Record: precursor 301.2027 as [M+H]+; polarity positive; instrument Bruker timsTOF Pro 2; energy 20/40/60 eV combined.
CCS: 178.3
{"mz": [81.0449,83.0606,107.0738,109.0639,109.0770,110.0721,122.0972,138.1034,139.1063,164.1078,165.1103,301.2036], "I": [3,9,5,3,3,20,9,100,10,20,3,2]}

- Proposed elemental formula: C17H24N4O
- Precursor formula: C17H25N4O+
- Neutral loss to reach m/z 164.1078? C7H11N3
- What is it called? N-(2,3-dimethylphenyl)-3-[(1-ethyl-1H-pyrazol-4-yl)amino]butanamide
- Tentative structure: CCn1cc(NC(C)CC(=O)Nc2cccc(C)c2C)cn1
